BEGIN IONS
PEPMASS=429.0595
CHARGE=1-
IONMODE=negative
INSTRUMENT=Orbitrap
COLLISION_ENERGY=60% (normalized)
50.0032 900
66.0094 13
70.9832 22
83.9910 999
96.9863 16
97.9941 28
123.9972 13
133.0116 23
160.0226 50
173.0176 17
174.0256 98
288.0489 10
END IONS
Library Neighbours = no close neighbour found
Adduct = [M-H]-
Formula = C21H14N6OS2
Fragments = 160.0226 C9H6NS-, 83.9910 C3H2NS-
Rdbe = 18
Groups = benzene ring; pyrazole; thiazole
Smiles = O=c1c(N=Nc2nccs2)c(-c2ccccc2)[nH]n1-c1nc(-c2ccccc2)cs1
Name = BTSA1
